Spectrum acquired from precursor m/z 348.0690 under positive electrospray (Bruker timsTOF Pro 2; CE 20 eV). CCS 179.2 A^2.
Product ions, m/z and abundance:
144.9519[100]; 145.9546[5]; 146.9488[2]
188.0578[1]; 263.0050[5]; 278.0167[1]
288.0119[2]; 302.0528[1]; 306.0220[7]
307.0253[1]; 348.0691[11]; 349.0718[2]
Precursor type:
[M+H]+
Neutral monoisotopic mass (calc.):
347.0608
Best-matching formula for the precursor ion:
C15H15ClN5OS+
Fragment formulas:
306.0220 C12H9ClN5OS+; 144.9519 C5H2ClOS+
Fragment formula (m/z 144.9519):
C5H2ClOS+
Detected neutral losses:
C3H6 (propene) to 306.0220
Formula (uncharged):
C15H14ClN5OS
From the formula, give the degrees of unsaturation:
11
Functional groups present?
amide, benzene ring, thiophene, aryl chloride
Putative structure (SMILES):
CC(C)n1nnnc1-c1ccccc1NC(=O)c1ccc(Cl)s1
